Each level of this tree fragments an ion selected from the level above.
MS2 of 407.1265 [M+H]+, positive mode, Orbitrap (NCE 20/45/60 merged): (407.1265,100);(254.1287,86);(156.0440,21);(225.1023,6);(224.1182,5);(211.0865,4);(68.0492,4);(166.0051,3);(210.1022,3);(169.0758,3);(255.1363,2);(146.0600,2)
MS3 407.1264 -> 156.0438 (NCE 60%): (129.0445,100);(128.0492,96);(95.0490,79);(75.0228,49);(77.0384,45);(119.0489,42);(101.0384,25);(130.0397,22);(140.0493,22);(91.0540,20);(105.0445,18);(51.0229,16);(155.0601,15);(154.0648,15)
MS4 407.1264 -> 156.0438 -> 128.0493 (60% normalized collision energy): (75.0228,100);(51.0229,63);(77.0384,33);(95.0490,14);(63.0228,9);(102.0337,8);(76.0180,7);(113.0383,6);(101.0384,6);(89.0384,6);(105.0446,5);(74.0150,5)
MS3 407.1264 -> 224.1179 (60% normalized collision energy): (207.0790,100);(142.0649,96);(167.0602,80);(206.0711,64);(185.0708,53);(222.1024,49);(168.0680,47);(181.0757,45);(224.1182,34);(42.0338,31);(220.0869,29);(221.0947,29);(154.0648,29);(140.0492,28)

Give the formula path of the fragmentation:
C22H20ClN4O2+ -(C12H14ClN3O)-> C10H6NO+ -(CO)-> C9H6N+
C22H20ClN4O2+ -(C8H6ClNO2)-> C14H14N3+
Formula	C22H19ClN4O2
Smiles	c1ccc2cc(C(=O)N(C)C3CN(Cc4noc5ccc(Cl)cc45)C3)ccc2n1
